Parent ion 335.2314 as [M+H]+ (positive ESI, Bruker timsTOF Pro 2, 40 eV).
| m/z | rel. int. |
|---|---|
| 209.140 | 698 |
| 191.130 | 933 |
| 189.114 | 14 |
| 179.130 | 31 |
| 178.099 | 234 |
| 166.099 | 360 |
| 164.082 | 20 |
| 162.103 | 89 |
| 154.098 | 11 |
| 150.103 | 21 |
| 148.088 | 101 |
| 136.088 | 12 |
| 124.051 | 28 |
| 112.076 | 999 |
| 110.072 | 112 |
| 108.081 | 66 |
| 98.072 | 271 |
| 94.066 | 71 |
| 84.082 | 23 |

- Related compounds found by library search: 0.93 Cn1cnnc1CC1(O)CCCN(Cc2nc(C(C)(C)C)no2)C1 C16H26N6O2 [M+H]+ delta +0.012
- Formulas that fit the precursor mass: C12H27FN8O2 (+0.1 ppm), C13H31N6O2P (-1.5 ppm), C15H26N8O (+3.5 ppm), C17H32F2N2S (-3.9 ppm), C20H28F2N2 (+6.2 ppm); 16 CHNOPSFCl formulas within 10 ppm
- Formula: C15H26N8O
- Assign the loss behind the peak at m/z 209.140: C5H10N4
- Identify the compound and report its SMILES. Cn1cnnc1CC1(O)CCCN(Cc2nnnn2C(C)(C)C)C1
- Name: 1-[(1-tert-butyl-1H-1,2,3,4-tetrazol-5-yl)methyl]-3-[(4-methyl-4H-1,2,4-triazol-3-yl)methyl]piperidin-3-ol
